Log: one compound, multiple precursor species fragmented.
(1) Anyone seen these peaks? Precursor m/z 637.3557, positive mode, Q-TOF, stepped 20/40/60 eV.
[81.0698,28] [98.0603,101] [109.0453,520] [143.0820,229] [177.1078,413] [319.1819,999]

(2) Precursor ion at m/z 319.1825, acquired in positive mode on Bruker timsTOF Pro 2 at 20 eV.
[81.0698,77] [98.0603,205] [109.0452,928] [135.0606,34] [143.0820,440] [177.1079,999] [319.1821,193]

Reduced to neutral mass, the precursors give 318.1742 from 637.3557 as [2M+H]+, 318.1752 from 319.1825 as [M+H]+.
Write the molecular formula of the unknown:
C18H23FN2O2
Product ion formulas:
from the [M+H]+ precursor, 177.1079 C12H14F+; 143.0820 C6H11N2O2+; 109.0452 C7H6F+; 98.0603 C5H8NO+; 81.0698 C6H9+
Compound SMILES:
CN1C(=O)CCC1C(=O)NC(c1ccc(F)cc1)C1CCCC1
